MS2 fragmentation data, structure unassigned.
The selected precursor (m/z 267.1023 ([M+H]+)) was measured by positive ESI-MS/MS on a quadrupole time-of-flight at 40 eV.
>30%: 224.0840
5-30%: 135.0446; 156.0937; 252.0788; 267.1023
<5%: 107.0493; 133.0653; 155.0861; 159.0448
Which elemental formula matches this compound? C17H14O3. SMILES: COc1ccc(-c2cc(=O)c3cc(C)ccc3o2)cc1.
